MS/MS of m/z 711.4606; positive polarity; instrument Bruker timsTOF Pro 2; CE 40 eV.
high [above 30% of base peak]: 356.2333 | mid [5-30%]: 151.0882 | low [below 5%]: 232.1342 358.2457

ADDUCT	[2M+H]+
NEUTRAL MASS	355.2260
FORMULA	C21H29N3O2
PRECURSOR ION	C42H59N6O4+
FRAGMENTS	356.2333 C21H30N3O2+; 151.0882 C8H11N2O+
GROUPS	amide; alcohol; benzene ring; piperidine; pyrazole
NAME	[4-benzyl-1-(1-ethyl-3,5-dimethyl-1H-pyrazole-4-carbonyl)piperidin-4-yl]methanol
SMILES	CCn1nc(C)c(C(=O)N2CCC(CO)(Cc3ccccc3)CC2)c1C
